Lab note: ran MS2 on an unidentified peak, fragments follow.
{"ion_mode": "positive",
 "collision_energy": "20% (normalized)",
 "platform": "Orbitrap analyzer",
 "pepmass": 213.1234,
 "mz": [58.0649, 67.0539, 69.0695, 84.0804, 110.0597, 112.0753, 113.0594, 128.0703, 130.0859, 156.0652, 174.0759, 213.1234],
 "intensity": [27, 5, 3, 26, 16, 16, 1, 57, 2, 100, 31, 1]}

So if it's [M+H]+, the molecule itself is 213.1234 - 1.0073 = 212.1161 Da.
With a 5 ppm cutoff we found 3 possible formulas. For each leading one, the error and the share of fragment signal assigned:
C10H16N2O3 +0.1 ppm, 89%
C8H18F2N2S +1.2 ppm, 55%
C5H17ClN6O +4.2 ppm, 9%
Alternative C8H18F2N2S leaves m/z 128.0703 unexplained; C10H16N2O3 annotates it as C6H10NO2+.
Formula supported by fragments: C10H16N2O3, +0.1 ppm, RDBE 4.
Assigned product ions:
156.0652 C7H10NO3+, loss of C3H7N
128.0703 C6H10NO2+, loss of C4H7NO
112.0753 C6H10NO+, loss of C4H7NO2
84.0804 C5H10N+, loss of C5H7NO3; tetrahydropyridinium (piperidine type)
58.0649 C3H8N+, loss of C7H9NO3
Interpreted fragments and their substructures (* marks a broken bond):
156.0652 *C(=O)N1CCC(C(=O)O)CC1
128.0703 *N1CCC(C(=O)O)CC1
84.0804 *C1CCN(*)CC1
58.0649 *NC1CC1
It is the C10H16N2O3 compound drawn as O=C(O)C1CCN(C(=O)NC2CC2)CC1.
